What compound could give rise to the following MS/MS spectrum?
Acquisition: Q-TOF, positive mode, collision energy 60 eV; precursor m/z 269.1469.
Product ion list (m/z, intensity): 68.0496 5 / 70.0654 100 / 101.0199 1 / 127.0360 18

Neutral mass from [M+H]+: 269.1469 - 1.0073 = 268.1396 Da.
Of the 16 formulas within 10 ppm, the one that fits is C14H18F2N2O (+3.4 ppm, RDBE 6).
Annotated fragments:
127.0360 C7H5F2+, loss of C7H14N2O
70.0654 C4H8N+, loss of C10H11F2NO; pyrrolinium (proline/pyrrolidine immonium)
68.0496 C4H6N+, loss of C10H13F2NO
Likely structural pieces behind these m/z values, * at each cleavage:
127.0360 *C(*)c1ccc(F)c(F)c1
70.0654 *C1CCCN1
68.0496 *C1CCCN1
The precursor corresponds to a C14H18F2N2O species with structure CC(CNC(=O)C1CCCN1)c1ccc(F)c(F)c1.
